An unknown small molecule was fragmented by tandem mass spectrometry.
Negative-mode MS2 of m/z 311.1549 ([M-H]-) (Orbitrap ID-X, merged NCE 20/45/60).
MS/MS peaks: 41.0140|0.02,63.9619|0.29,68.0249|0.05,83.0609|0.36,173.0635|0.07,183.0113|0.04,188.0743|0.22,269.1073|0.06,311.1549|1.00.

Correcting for [M-H]-, the parent compound comes out at 311.1549 + 1.0073 = 312.1622 Da.
There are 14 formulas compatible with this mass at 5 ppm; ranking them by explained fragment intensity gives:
C14H24N4O2S +0.6 ppm, 100%
C11H25FN4O3S -3.1 ppm, 91%
C12H29N2O3PS -4.7 ppm, 87%
C9H25ClN8S +3.3 ppm, 70%
Formula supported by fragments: C14H24N4O2S, +0.6 ppm, RDBE 5.
Fragment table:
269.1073 C11H17N4O2S-, loss of propene (C3H6)
188.0743 C8H14NO2S-, loss of C6H9N3
173.0635 C8H13O2S-, loss of C6H10N4
68.0249 C2H2N3-, loss of C12H21NO2S
63.9619 O2S-, loss of C14H23N4
Observed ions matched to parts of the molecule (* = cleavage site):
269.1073 *n1ncnc1CNS(=O)(=O)CC12CCC(CC1)C2
188.0743 *NS(=O)(=O)CC12CCC(CC1)C2
173.0635 *S(=O)(=O)CC12CCC(CC1)C2
68.0249 *c1ncnn1*
Formula C14H24N4O2S - structure CC(C)n1ncnc1CNS(=O)(=O)CC12CCC(CC1)C2.
